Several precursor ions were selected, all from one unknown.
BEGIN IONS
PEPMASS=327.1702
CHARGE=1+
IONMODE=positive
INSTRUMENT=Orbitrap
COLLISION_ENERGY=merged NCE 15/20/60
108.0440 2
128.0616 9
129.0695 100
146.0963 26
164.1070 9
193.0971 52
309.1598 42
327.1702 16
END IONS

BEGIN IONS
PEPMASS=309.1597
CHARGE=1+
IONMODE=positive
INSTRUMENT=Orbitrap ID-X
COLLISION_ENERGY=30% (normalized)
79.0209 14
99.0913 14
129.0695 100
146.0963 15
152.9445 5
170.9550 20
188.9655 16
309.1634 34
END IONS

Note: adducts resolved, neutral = 326.1629 from 327.1702 as [M+H]+; 326.1630 from 309.1597 as [M+H-H2O]+.
Based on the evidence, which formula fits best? C19H22N2O3. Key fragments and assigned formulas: from the [M+H-H2O]+ precursor, 146.0963 C10H12N+, 129.0695 C10H9+. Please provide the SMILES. CCOc1ccc(NC(=O)NCC2(O)Cc3ccccc3C2)cc1.
